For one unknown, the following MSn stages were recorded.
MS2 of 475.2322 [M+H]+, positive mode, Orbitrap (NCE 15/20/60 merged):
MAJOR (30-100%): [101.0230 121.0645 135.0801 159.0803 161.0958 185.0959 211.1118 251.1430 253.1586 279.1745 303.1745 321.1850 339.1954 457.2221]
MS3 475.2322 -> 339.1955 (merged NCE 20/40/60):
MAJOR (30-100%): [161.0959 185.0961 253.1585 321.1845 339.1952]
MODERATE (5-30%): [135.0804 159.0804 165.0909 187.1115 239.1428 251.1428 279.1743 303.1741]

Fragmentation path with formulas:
C26H35O8+ -(C4H8O5)-> C22H27O3+
Question: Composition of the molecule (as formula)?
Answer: C26H34O8
Question: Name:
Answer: Methylprednisolone hemisuccinate
Question: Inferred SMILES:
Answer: CC1CC2C(C(O)CC3(C)C2CCC3(O)C(=O)COC(=O)CCC(=O)O)C2(C)C=CC(=O)C=C12
